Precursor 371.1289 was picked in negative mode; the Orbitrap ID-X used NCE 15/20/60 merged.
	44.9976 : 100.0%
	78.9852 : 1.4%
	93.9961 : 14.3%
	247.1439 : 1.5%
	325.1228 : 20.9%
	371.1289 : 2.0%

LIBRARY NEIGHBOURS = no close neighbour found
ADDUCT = [M+HCOO]-
FORMULA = C15H22N2O4S
CLASS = Organoheterocyclic compounds / Piperidines
SMILES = COc1ccc(CNC(=O)C2CCN(S(C)(=O)=O)CC2)cc1
